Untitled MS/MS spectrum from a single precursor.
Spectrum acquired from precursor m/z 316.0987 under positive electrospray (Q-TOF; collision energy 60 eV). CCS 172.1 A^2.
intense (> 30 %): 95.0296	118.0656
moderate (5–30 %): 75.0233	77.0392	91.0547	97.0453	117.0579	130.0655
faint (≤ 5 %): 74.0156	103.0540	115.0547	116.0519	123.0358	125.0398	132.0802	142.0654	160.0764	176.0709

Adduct [M+H]+ -> M = 316.0987 - 1.0073 = 315.0914 Da
Searched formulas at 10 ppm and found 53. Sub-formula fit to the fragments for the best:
C17H14FNO4 +2.3 ppm, 99%
C15H11F2N5O -5.5 ppm, 100%
C10H11F2N7O3 +7.2 ppm, 100%
Spectrum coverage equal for C17H14FNO4 and C15H11F2N5O. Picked C17H14FNO4, +2.3 ppm, RDBE 11.
Key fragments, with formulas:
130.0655 C9H8N+, loss of C8H7FO4
118.0656 C8H8N+, loss of C9H7FO4
95.0296 C6H4F+, loss of C11H11NO4
91.0547 C7H7+, loss of C10H8FNO4; benzyl/tropylium
75.0233 C6H3+, loss of C11H12FNO4
Fragment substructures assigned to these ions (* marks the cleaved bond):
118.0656 *C1CN(*)c2ccccc21
95.0296 *c1ccc(F)cc1
These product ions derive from O=C(O)C1CN(C(=O)COc2ccc(F)cc2)c2ccccc21, molecular formula C17H14FNO4.
